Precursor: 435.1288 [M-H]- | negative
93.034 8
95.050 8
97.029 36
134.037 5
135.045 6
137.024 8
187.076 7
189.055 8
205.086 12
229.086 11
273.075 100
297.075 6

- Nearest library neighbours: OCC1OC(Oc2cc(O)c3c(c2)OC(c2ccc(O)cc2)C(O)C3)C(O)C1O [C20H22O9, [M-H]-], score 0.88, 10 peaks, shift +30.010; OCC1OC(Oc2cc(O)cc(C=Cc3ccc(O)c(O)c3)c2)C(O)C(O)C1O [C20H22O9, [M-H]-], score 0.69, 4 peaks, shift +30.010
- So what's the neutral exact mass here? 436.1369
- Based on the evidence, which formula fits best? C21H24O10
- Which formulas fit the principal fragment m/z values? 273.075 C15H13O5-; 229.086 C14H13O3-; 97.029 C5H5O2-
- What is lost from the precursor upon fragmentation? C6H10O5 (an anhydrohexose) to 273.075
- Best-matching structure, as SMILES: OC1C(O)C(CO)OC(Oc2cc(O)c3c(c2)OC(c2ccc(O)cc2)C(O)C3)C1O
- Anyone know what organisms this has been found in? Wisteria floribunda
- Which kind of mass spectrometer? Orbitrap ID-X, MSn scans merged into one pseudo-MS2
- Collision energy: merged NCE 20/30/40/60
